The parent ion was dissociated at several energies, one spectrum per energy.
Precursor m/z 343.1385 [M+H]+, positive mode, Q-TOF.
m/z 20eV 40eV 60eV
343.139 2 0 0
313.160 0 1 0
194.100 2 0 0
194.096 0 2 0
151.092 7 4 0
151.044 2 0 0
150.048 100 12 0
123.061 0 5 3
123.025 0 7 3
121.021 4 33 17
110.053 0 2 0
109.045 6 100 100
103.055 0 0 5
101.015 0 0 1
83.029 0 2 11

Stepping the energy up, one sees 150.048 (C4H6F2N3O+) lose its lead to 109.045 (C7H6F+).
Q: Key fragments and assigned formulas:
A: 150.048 C4H6F2N3O+, 121.021 C3H3F2N2O+, 109.045 C7H6F+
Q: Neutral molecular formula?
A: C15H17F3N4O2
Q: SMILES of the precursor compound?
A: C(NC(=O)NCC(C)(C)c1ccc(F)cc1)c1nc(C(F)F)no1
